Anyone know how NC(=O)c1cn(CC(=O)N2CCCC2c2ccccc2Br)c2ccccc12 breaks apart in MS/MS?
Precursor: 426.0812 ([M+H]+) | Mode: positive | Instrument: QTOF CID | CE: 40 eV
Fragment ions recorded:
MZ & Rel. Int. \\
129.071 & 6 \\
130.066 & 100 \\
130.079 & 13 \\
132.082 & 2 \\
144.045 & 2 \\
173.072 & 4 \\
185.072 & 2 \\
187.088 & 3 \\
383.075 & 3 \\
409.055 & 7 \\
CCS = 192.0
